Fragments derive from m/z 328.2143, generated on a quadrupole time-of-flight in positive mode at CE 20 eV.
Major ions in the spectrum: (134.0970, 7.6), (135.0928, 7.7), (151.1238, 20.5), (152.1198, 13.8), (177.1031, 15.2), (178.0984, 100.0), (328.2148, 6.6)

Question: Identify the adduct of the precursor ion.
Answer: [M+H]+
Question: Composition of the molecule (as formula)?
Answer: C18H25N5O
Question: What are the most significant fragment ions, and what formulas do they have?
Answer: 178.0984 C9H12N3O+; 177.1031 C10H13N2O+; 152.1198 C8H14N3+; 151.1238 C9H15N2+; 135.0928 C8H11N2+
Question: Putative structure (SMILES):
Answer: CCCC(NC(=O)NCc1cccc(N(C)C)n1)c1ccccn1
